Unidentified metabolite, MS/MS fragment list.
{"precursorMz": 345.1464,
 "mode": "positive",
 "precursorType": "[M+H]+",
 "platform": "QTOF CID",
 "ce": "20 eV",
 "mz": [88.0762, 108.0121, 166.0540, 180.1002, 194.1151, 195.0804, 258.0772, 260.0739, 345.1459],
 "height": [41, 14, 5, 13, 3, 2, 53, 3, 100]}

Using [M+H]+, the arithmetic 345.1464 - 1.0073 gives 344.1391 Da for M.
Entry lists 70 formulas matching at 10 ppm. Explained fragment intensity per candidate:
C13H23F3N2O3S +2.8 ppm, 98%
C17H21N4O2P -3.2 ppm, 100%
C14H16F4N6 +5.4 ppm, 98%
Coverage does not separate C13H23F3N2O3S from C17H21N4O2P; the formula is C13H23F3N2O3S (+2.8 ppm, RDBE 2).
Explaining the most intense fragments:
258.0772 C9H15F3NO2S+, loss of morpholine (C4H9NO)
180.1002 C8H13F3N+, loss of C5H11NO3S
166.0540 C5H12NO3S+, loss of C8H12F3N
108.0121 C2H6NO2S+, loss of C11H18F3NO
88.0762 C4H10NO+, loss of C9H14F3NO2S
Substructures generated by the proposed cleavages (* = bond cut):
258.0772 *S(=O)(=O)CCNC1CCC(C(F)(F)F)CC1
180.1002 *CNC1CCC(C(F)(F)F)CC1
166.0540 *CS(=O)(=O)N1CCOCC1
108.0121 *NCCS(*)(=O)=O
Conclusion: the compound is O=S(=O)(CCNC1CCC(C(F)(F)F)CC1)N1CCOCC1, formula C13H23F3N2O3S.
